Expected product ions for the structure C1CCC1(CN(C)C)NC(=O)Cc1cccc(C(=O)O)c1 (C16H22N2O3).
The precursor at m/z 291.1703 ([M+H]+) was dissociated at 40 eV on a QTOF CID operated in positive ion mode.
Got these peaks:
(77.039 2%) C6H5+
(84.081 100%) C5H10N+
(107.049 3%) C7H7O+
(112.113 15%) C7H14N+
(135.045 84%) C8H7O2+
(162.055 4%) C9H8NO2+
(246.113 5%) C14H16NO3+
